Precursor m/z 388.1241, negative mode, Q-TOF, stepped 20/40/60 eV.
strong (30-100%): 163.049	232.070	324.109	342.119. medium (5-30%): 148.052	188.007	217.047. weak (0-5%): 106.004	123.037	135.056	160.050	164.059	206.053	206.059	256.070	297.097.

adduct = [M+HCOO]-
neutral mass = 343.1256
formula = C14H16F3N5O2
fragments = 342.119 C14H15F3N5O2-; 324.109 C14H13F3N5O-; 232.070 C9H9F3N3O-; 188.007 C6HF3N3O-; 163.049 C6H6F3N2-
groups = amide; alcohol; pyrazole; trifluoromethyl
smiles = CCn1cc(C(=O)NC2CC(O)C2n2cccn2)c(C(F)(F)F)n1
